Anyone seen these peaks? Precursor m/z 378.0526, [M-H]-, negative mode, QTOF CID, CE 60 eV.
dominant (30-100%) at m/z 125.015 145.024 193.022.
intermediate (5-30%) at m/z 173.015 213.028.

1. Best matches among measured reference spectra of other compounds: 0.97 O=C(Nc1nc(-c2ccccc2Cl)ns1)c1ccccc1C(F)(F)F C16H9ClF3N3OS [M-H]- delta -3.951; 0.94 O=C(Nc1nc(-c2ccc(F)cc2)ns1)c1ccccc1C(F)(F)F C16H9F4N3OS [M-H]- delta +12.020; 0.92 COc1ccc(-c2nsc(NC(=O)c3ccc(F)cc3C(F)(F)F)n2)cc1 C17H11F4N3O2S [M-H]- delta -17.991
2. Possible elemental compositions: C17H12F3N3O2S (-0.9 ppm), C10H16ClF2N3O8 (+1.3 ppm), C14H13N5O6S (+3.2 ppm), C13H12F3N3O7 (-7.5 ppm); 158 CHNOPSFCl formulas within 10 ppm
3. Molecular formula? C17H12F3N3O2S
4. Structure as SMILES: COc1ccc(-c2nsc(NC(=O)c3ccccc3C(F)(F)F)n2)cc1
5. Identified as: N-[3-(4-methoxyphenyl)-1,2,4-thiadiazol-5-yl]-2-(trifluoromethyl)benzamide
